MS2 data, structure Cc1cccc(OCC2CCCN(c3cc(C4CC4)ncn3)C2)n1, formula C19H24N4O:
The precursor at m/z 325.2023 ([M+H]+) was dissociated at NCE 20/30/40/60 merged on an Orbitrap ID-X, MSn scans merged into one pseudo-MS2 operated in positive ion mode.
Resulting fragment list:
strong (>30%): 65.0385 [C5H5+] 162.1025 [C9H12N3+] 216.1496 [C13H18N3+]
medium (5-30%): 44.0495 [C2H6N+] 68.0494 [C4H6N+] 92.0494 [C6H6N+] 148.0867 [C8H10N3+] 325.2022 [C19H25N4O+]
weak (<5%): 41.0386 [C3H5+] 66.0338 [C4H4N+] 79.0541 [C6H7+] 81.0698 [C6H9+] 94.0650 [C6H8N+] 110.0599 [C6H8NO+] 118.0650 [C8H8N+] 119.0603 [C7H7N2+] 135.0916 [C8H11N2+] 146.0712 [C8H8N3+] 147.0790 [C8H9N3+] 188.1182 [C11H14N3+]
